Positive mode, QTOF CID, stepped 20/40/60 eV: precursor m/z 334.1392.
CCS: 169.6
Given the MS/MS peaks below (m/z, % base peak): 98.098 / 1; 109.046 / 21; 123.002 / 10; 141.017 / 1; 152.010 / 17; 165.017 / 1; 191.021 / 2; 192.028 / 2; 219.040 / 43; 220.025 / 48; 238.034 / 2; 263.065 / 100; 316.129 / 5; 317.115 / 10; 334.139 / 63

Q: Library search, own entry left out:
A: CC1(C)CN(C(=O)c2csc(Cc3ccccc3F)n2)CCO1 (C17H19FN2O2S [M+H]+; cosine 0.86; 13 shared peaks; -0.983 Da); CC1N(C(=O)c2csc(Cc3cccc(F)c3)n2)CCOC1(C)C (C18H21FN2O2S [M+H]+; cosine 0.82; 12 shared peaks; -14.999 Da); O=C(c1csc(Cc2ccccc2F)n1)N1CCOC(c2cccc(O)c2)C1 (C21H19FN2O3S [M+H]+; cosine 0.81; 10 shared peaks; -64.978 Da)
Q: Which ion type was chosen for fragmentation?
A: [M+H]+
Q: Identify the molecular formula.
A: C17H20FN3OS
Q: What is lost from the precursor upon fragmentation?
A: H3N (ammonia) to 317.115; H2O (water) to 316.129
Q: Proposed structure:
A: C1CN(C(=O)c2csc(Cc3cccc(F)c3)n2)CC(C)(C)N1
